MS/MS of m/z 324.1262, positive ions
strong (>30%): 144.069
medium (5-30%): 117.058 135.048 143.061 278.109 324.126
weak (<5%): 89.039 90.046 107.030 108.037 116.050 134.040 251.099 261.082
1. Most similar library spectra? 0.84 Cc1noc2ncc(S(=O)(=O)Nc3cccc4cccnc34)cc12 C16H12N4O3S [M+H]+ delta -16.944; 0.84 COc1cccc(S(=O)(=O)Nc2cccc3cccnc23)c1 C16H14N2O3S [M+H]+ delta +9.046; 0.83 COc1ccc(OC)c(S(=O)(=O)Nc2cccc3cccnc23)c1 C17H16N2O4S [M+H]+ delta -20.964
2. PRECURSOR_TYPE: [M+H]+
3. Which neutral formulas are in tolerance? C17H14FN5O (+2.1 ppm), C11H21F4NO3S (+3.4 ppm), C8H21Cl2F2N7 (-4.4 ppm), C13H20ClF2N3O2 (-7.1 ppm); 44 CHNOPSFCl formulas within 10 ppm
4. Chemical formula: C17H14FN5O
5. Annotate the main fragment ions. 143.061 C9H7N2+, 135.048 C8H6FN+, 134.040 C8H5FN+, 116.050 C8H6N+, 89.039 C7H5+
6. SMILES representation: N#Cc1ccc(F)cc1CNc1ccc(-n2cc(CO)nn2)cc1
7. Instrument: Bruker timsTOF Pro 2
8. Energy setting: 20/40/60 eV combined
9. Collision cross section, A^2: 183.9
